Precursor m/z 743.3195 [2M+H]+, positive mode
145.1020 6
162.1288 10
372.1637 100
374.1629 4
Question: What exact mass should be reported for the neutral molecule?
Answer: 371.1555
Question: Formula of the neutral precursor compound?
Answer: C21H25NO3S
Question: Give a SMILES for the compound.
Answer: CCC1Cc2ccccc2CN1C(=O)Cc1cccc(S(=O)(=O)CC)c1
Question: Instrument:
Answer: Bruker timsTOF Pro 2
Question: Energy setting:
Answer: 20/40/60 eV combined
Question: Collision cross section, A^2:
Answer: 260.0
